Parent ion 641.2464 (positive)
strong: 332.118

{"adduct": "[2M+Na]+", "formula": "C15H17F2N3O2", "instrument": "Bruker timsTOF Pro 2", "collision_energy": "stepped 20/40/60 eV", "ccs": "237.3"}
